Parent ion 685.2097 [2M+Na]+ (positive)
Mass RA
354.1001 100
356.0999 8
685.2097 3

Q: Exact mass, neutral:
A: 331.1103
Q: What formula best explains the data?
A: C15H17N5O2S
Q: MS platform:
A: Bruker timsTOF Pro 2
Q: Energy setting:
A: 20 eV
Q: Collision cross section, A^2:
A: 264.5
